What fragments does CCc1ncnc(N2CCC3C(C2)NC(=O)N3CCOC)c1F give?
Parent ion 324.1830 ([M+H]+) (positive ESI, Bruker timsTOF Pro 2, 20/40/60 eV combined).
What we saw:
INTENSE	324.184 [C15H23FN5O2+], 206.109 [C11H13FN3+]
MODERATE	292.157 [C14H19FN5O+], 154.078 [C7H9FN3+], 180.094 [C9H11FN3+], 125.051 [C6H6FN2+], 151.087 [C8H11N2O+]
FAINT	191.086, 139.055, 194.109 [C10H13FN3+], 142.078 [C6H9FN3+], 249.116 [C12H14FN4O+], 178.078 [C9H9FN3+], 127.062, 112.044 [C5H5FN2+], 80.050
